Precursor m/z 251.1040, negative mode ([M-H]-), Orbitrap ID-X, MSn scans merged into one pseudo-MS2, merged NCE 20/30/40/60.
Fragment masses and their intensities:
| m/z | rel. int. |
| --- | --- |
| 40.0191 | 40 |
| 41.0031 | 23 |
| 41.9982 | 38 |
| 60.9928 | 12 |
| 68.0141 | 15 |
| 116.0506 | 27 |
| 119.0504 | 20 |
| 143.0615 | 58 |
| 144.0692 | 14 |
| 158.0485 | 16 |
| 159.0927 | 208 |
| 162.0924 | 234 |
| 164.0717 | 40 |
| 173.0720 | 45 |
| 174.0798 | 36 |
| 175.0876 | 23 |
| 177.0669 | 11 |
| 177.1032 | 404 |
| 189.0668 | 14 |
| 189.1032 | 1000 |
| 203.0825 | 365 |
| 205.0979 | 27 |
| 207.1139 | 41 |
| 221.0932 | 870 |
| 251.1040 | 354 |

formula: C12H16N2O4
groups: carboxylic acid, amide, alcohol, aniline nitrogen, benzene ring
smiles: CN(C)c1cccc(C(=O)NC(CO)C(=O)O)c1
